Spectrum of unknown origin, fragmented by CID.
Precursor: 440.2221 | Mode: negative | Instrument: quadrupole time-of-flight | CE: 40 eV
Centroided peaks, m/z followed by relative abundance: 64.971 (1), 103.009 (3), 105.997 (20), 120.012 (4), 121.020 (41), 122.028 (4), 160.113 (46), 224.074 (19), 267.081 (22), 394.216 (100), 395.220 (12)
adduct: [M+HCOO]-
neutral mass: 395.2243
precursor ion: C21H34N3O5S-
fragments: 394.216 C20H32N3O3S-, 121.020 C3H7NO2S-, 105.997 C2H4NO2S-
neutral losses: CH2O2 (formic acid from the adduct) to 394.216
formula: C20H33N3O3S
rdbe: 6
groups: sulfonamide, urea, benzene ring
smiles: CC1CCC(N(C)C(=O)NCc2ccc(CS(=O)(=O)NC(C)C)cc2)CC1
